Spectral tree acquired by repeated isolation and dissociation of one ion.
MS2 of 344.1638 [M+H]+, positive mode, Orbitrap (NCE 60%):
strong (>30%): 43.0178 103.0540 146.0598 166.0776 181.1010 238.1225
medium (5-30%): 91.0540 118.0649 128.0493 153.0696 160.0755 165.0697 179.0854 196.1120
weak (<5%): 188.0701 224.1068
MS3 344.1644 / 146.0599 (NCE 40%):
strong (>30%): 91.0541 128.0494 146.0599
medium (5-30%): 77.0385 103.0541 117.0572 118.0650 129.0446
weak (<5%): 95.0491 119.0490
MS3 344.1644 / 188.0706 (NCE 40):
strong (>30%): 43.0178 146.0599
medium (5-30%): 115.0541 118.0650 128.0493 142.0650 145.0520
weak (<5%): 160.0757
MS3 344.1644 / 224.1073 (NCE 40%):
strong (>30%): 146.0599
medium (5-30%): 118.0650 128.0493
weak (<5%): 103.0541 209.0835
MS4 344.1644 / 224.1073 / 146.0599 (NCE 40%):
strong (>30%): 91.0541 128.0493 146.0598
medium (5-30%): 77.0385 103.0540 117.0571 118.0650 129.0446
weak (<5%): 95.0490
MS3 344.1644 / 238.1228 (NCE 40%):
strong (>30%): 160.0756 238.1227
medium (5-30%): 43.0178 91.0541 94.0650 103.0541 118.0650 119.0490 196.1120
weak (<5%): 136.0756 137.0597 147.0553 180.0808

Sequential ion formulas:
C23H22NO2+, minus C14H14O gives C9H8NO+
C23H22NO2+, minus C12H12 gives C11H10NO2+
C23H22NO2+, minus C8H8O gives C15H14NO+, minus C6H6 gives C9H8NO+
C23H22NO2+, minus C7H6O gives C16H16NO+
Q: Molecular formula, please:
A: C23H21NO2
Q: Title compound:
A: N-(3-acetylphenyl)-2,2-diphenylpropanamide
Q: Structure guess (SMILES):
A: CC(=O)c1cccc(NC(=O)C(C)(c2ccccc2)c2ccccc2)c1
